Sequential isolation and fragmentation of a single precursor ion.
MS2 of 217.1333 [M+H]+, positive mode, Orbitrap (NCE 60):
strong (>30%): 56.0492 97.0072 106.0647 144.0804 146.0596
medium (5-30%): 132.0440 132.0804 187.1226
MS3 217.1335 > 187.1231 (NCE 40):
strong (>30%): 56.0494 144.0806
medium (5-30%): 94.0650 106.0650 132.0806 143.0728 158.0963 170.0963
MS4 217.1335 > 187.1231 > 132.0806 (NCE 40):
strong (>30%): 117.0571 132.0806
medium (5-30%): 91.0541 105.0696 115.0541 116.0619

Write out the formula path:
C13H17N2O+ -(CH2O)-> C12H15N2+ -(C3H5N)-> C9H10N+
1. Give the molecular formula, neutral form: C13H16N2O
2. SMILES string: O=C1Nc2ccccc2CC12CCNCC2
